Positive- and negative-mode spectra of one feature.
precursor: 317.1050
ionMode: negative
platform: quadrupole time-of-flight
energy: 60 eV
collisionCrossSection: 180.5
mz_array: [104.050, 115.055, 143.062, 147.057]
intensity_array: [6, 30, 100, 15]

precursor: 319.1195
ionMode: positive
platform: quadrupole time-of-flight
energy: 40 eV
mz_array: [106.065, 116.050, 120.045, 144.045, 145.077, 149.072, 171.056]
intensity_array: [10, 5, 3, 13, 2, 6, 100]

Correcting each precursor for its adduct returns 318.1123 from 317.1050 as [M-H]-; 318.1122 from 319.1195 as [M+H]+.
formula: C18H14N4O2
fragments: from the [M+H]+ precursor, 171.056 C10H7N2O+; 149.072 C8H9N2O+; 144.045 C9H6NO+; 116.050 C8H6N+; 106.065 C7H8N+
smiles: O=C1NCc2ccc(NC(=O)c3c[nH]nc3-c3ccccc3)cc21
